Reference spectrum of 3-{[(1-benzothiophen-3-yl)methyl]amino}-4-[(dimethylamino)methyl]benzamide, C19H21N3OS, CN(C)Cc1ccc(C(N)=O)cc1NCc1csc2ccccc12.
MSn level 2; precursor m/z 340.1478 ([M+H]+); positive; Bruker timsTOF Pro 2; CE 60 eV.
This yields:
m/z: 91.055 Int.: 0.65 (C7H7+); m/z: 117.058 Int.: 0.14 (C8H7N+); m/z: 118.066 Int.: 1.00 (C8H8N+); m/z: 147.027 Int.: 0.92 (C9H7S+); m/z: 218.097 Int.: 0.19; m/z: 219.104 Int.: 0.16; m/z: 234.050 Int.: 0.15 (C16H10S+); m/z: 236.054 Int.: 0.21 (C15H10NS+)
